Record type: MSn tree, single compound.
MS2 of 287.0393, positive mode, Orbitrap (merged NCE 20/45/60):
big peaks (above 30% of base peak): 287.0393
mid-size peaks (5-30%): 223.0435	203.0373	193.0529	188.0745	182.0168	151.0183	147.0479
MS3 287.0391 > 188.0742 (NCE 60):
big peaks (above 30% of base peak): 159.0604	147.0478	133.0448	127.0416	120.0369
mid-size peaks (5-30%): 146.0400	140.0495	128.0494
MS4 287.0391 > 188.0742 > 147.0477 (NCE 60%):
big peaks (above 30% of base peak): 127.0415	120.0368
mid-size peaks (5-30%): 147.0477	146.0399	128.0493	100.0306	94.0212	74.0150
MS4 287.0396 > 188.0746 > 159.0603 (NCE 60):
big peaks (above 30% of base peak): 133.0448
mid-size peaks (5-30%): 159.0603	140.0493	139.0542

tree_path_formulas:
C12H10ClF2N2O2+ -(CHClFO2)-> C11H9FN2+ -(C2H3N)-> C9H6FN+
C12H10ClF2N2O2+ -(CHClFO2)-> C11H9FN2+ -(HN2)-> C11H8F+
{"adduct": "[M+H]+", "formula": "C12H9ClF2N2O2", "smiles": "Cc1nn(-c2ccccc2Cl)c(C(F)F)c1C(=O)O"}
